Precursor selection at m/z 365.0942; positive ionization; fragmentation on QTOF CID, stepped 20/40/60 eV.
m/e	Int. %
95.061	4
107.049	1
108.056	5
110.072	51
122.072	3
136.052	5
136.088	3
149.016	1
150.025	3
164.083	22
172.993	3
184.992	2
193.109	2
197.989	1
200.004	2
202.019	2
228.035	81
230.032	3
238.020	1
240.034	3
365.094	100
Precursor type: [M+H]+. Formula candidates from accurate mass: C13H19ClFN4O3P (+0.5 ppm), C17H18Cl2N4O (+3.2 ppm), C10H12ClF3N10 (-4.9 ppm), C10H19F3N4O3S2 (+5.1 ppm); 143 CHNOPSFCl formulas within 10 ppm. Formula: C17H18Cl2N4O. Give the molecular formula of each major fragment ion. 228.035 C11H12Cl2N+, 110.072 C5H8N3+, 108.056 C5H6N3+. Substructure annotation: lactam, tertiary amine, benzene ring, pyrazole, aryl chloride. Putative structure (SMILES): Cn1cc(N2CCC(N3CCc4c(Cl)cc(Cl)cc4C3)C2=O)cn1. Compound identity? 3-(5,7-dichloro-1,2,3,4-tetrahydroisoquinolin-2-yl)-1-(1-methyl-1H-pyrazol-4-yl)pyrrolidin-2-one.
